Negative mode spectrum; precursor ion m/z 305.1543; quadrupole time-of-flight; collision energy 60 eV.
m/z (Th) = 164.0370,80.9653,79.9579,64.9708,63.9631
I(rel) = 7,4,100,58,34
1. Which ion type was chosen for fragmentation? [M-H]-
2. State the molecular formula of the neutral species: C13H26N2O4S
3. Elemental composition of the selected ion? C13H25N2O4S-
4. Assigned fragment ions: 164.0370 C5H10NO3S-, 79.9579 O3S-, 64.9708 HO2S-, 63.9631 O2S-
5. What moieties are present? carboxylic acid, sulfonamide
6. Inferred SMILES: CCC(C)C(NS(=O)(=O)N(C)C1CCCCC1)C(=O)O
